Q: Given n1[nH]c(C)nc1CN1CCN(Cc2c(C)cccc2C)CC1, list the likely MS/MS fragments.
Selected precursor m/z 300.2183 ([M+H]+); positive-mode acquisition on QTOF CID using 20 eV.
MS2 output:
(84.068 : 0.07), (119.086 : 0.74), (180.125 : 0.55), (182.141 : 0.06), (300.218 : 1.00)
CCS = 178.5
